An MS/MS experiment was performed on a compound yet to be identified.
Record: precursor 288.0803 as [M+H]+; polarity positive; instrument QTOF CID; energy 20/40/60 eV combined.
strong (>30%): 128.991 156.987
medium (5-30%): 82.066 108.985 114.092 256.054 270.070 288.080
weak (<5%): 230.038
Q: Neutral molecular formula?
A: C13H15ClFNO3
Q: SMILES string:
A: O=C(c1cc(Cl)ccc1F)N1CC(OC)CC1CO
